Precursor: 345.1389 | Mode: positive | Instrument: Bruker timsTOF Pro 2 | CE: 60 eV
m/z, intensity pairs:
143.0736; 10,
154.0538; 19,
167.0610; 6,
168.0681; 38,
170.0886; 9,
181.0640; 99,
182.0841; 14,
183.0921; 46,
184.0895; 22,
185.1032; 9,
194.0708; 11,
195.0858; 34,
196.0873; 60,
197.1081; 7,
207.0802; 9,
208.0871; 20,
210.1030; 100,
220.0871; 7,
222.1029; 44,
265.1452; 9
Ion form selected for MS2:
[M+H]+
Deduce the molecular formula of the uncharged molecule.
C17H20N4O2S
SMILES:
Cc1cccc2c(N3CCC(NS(C)(=O)=O)CC3)c(C#N)cnc12
